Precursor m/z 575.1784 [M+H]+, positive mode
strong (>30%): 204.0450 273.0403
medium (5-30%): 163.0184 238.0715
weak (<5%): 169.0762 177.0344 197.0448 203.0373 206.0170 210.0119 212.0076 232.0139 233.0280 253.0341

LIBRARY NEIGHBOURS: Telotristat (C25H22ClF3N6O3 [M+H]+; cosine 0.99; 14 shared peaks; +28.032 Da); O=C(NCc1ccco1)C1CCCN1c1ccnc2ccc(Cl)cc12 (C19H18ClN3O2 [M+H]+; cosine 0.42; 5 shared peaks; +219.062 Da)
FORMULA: C27H26ClF3N6O3
FRAGMENTS: 273.0403 C12H9ClF3N2+
SMILES: CCOC(=O)C(N)Cc1ccc(-c2cc(OC(c3ccc(Cl)cc3-n3ccc(C)n3)C(F)(F)F)nc(N)n2)cc1
NAME: Telotristat ethyl
INSTRUMENT: Orbitrap ID-X
COLLISION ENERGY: NCE 60%
